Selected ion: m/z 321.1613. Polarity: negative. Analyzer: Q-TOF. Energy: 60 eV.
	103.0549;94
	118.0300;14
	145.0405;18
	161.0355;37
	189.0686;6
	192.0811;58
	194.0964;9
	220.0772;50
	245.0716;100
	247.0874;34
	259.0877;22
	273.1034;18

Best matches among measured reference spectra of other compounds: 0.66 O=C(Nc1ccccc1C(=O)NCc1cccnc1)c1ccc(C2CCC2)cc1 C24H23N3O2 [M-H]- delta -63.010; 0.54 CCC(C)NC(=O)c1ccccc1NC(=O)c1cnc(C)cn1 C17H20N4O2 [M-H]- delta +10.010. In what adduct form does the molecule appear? [M-H]-. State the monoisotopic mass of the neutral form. 322.1681. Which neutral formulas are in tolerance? C20H22N2O2 (+1.4 ppm), C15H25F3N2S (-1.5 ppm), C17H23FN2O3 (-2.2 ppm), C12H27ClN6S (-6.4 ppm), C17H26N2O2S (-9.1 ppm); 28 CHNOPSFCl formulas within 10 ppm. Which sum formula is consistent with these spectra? C20H22N2O2. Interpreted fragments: 245.0716 C16H9N2O-; 220.0772 C15H10NO-; 192.0811 C14H10N-; 161.0355 C8H5N2O2-; 103.0549 C8H7-. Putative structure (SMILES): CCNC(=O)c1ccccc1NC(=O)c1ccc(C2CCC2)cc1. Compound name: 4-cyclobutyl-N-[2-(ethylcarbamoyl)phenyl]benzamide.
